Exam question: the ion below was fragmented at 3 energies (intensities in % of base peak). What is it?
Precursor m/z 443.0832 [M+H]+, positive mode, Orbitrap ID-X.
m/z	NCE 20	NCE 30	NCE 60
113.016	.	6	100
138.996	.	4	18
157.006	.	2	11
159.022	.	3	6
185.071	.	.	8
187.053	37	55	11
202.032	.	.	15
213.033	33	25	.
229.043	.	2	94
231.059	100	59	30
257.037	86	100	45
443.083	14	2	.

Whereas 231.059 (C12H11N2OS+) is the most intense fragment under gentle conditions, 113.016 (C4H5N2S+) prevails under harsh ones.
{"fragments": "231.059 C12H11N2OS+; 229.043 C12H9N2OS+; 213.033 C8H9N2O3S+; 187.053 C7H11N2O2S+; 157.006 C5H5N2O2S+; 138.996 C5H3N2OS+; 113.016 C4H5N2S+", "formula": "C20H18N4O4S2", "smiles": "CCOC(=O)Cc1csc(NC(=O)c2sc3nc4ccc(OC)cc4cc3c2N)n1"}
